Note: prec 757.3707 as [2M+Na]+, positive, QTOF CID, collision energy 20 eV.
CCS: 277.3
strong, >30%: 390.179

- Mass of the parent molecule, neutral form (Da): 367.1896
- Provide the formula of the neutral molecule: C21H25N3O3
- Count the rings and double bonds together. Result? 11
